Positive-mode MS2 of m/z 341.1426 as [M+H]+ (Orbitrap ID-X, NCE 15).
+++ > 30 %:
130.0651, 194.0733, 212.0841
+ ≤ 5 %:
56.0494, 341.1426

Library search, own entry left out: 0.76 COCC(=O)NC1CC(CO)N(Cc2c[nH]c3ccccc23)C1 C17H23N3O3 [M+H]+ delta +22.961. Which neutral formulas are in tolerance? C10H16N10O4 (-0.8 ppm), C18H26ClO2P (-1.7 ppm), C20H21ClN2O (+3.2 ppm); 29 CHNOPSFCl formulas within 5 ppm. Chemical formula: C20H21ClN2O. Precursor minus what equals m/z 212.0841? C9H7N. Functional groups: alcohol; tertiary amine; benzene ring; indole; piperidine; aryl chloride. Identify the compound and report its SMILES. OC1(c2ccc(Cl)cc2)CCN(Cc2c[nH]c3ccccc23)CC1.
